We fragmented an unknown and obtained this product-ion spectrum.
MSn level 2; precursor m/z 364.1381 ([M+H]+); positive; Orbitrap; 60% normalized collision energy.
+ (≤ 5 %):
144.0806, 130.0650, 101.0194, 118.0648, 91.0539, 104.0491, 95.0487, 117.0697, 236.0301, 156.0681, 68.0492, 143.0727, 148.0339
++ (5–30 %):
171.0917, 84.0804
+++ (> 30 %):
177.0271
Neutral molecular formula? C17H16F3N5O. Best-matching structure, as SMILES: Cn1cc(C(=O)NCCc2ccn(-c3ccccc3)n2)c(C(F)(F)F)n1.
